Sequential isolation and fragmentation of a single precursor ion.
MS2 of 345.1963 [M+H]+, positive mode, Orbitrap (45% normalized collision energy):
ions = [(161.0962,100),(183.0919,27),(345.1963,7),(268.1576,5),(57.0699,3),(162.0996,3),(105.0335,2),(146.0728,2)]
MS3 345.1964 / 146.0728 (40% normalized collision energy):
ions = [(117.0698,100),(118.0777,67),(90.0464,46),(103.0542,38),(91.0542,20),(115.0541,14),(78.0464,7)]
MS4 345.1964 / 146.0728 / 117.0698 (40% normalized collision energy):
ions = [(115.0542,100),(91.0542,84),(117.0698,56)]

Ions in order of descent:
C23H25N2O+, minus C13H15N2 gives C10H10O+, minus CHO gives C9H9+
{"formula": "C23H24N2O", "smiles": "CC(C)(C)c1ccc(C(=O)Nc2ccc(Nc3ccccc3)cc2)cc1"}
